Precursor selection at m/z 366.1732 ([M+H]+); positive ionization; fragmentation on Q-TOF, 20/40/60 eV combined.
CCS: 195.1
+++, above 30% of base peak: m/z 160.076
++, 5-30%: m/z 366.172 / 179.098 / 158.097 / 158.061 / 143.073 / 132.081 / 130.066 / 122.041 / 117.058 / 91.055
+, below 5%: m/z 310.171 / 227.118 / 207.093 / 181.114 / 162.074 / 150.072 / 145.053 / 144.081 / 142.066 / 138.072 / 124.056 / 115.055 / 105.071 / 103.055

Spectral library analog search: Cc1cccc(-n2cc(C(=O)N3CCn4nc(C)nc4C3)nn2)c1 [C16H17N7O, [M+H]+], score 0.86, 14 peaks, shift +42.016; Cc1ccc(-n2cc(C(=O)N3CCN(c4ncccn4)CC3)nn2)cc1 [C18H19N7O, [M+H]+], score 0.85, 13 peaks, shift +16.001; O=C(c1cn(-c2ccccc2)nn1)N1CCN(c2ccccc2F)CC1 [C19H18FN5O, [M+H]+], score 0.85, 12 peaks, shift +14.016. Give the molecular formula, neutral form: C20H20FN5O. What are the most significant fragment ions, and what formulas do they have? 207.093 C11H12FN2O+, 179.098 C10H12FN2+, 138.072 C8H9FN+, 122.041 C7H5FN+, 91.055 C7H7+. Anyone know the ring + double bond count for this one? 13. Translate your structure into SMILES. C1CN(c2ccccc2F)CCN1C(=O)c1cn(-c2ccc(C)cc2)nn1.
